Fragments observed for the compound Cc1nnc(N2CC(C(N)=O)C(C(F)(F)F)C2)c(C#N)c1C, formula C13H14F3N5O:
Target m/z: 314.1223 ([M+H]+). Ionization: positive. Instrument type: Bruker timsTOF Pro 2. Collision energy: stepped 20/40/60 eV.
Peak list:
```text
- 149.0826 [7] C7H9N4+
- 161.0826 [11] C8H9N4+
- 229.0888 [9] C12H10FN4+
- 249.0951 [8] C12H11F2N4+
- 269.1013 [10] C12H12F3N4+
- 279.0858 [33] C13H10F3N4+
- 297.0961 [100] C13H12F3N4O+
- 314.1228 [83] C13H15F3N5O+
```
Ion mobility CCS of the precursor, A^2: 165.1
